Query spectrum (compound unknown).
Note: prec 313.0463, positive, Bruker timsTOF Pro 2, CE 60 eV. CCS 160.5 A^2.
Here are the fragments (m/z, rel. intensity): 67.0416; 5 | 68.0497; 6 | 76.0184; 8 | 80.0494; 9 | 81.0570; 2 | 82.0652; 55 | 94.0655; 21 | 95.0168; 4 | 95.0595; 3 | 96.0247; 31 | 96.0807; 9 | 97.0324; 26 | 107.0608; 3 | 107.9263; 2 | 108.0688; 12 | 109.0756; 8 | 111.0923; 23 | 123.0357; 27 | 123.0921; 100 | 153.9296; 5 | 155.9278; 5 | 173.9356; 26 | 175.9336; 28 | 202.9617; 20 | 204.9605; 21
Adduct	[M+H]+
Formula	C12H14BrFN4
Smiles	Cc1nn(C)c(C)c1CNc1ncc(F)cc1Br
